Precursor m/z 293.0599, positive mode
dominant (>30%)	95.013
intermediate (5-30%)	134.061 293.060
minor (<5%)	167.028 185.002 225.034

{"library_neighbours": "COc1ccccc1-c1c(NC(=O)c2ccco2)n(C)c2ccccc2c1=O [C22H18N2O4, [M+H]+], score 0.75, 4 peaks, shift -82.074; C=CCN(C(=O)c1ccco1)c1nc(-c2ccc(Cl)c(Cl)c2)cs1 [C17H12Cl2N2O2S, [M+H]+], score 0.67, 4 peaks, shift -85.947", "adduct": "[M+H]+", "formula": "C13H12N2O4S", "precursor_ion": "C13H13N2O4S+", "fragments": "134.061 C8H8NO+; 95.013 C5H3O2+", "smiles": "COC(=O)c1cnc(N(C(=O)c2ccco2)C2CC2)s1", "instrument": "Bruker timsTOF Pro 2", "collision_energy": "20/40/60 eV combined", "ccs": "159.5"}
